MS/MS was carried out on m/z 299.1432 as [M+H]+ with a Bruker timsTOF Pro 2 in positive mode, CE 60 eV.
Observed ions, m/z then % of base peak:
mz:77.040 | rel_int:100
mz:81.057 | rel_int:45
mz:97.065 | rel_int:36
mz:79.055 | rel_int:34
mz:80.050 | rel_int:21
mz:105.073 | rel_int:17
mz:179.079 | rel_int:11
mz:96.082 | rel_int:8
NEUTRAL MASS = 298.1351
FORMULA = C14H22N2O3S
FRAGMENTS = 97.065 C6H9O+, 81.057 C5H7N+, 79.055 C6H7+
GROUPS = primary amine, sulfonamide, benzene ring
SMILES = CCc1ccccc1S(=O)(=O)NC1(CN)CCOCC1
